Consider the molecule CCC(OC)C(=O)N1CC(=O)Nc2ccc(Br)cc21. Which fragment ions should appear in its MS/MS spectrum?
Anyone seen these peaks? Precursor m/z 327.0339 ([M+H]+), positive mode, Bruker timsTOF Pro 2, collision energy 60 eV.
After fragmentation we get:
"mass/charge","norm. int. (%)","Annotation"
"118.054","100","C7H6N2+"
"159.092","53","C10H11N2+"
"173.072","23","C10H9N2O+"
"145.077","20",""
"196.973","18","C7H6BrN2+"
"131.062","17","C8H7N2+"
"119.061","7","C7H7N2+"
"73.065","6","C4H9O+"
"93.057","5","C6H7N+"
"187.085","5",""
"117.059","5","C8H7N+"
"160.063","4",""
"146.048","4","C8H6N2O+"
"91.041","3","C6H5N+"
"119.051","3",""
"159.054","3",""
"169.079","3","C11H9N2+"
"211.981","3",""
"131.076","3",""
CCS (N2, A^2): 161.7
